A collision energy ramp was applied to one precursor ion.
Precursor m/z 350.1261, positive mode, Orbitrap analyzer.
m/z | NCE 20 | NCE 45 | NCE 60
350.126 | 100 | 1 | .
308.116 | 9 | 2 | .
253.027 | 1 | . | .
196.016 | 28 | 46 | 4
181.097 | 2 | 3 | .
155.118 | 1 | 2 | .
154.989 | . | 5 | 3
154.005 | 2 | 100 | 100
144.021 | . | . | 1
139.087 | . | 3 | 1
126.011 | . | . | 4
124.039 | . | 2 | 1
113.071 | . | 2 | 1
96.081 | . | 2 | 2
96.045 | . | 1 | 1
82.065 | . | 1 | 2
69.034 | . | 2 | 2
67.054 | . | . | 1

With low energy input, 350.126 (C17H21ClN3O3+) is the prominent product ion; with high energy input, 154.005 (C7H5ClNO+) is.
Which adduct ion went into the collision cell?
[M+H]+
Formula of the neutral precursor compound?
C17H20ClN3O3
Annotation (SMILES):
CC(=O)Nc1ccc(C(=O)N2CCC3(CC2)CNC(=O)C3)cc1Cl
